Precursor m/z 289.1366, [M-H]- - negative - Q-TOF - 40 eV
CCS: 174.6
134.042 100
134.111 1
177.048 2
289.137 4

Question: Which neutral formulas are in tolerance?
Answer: C17H23O2P (+1.1 ppm), C13H20F2N2O3 (-1.1 ppm), C7H21F2N6O2P (+2.4 ppm), C16H19FN2O2 (+2.8 ppm), C19H18N2O (+6.8 ppm); 20 CHNOPSFCl formulas within 10 ppm
Question: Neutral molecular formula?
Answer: C16H19FN2O2
Question: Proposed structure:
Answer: CC1(C)CC(NC(=O)c2c[nH]c3cc(F)ccc23)CCO1
